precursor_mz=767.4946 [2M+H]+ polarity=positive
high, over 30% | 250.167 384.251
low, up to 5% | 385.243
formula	C20H29N7O
smiles	N1(c2nc(C(=O)NC)nc(C)c2C)CCC(NC2CCCc3c2cnn3C)C1
instrument	Bruker timsTOF Pro 2
collision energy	20 eV
ccs	271.8
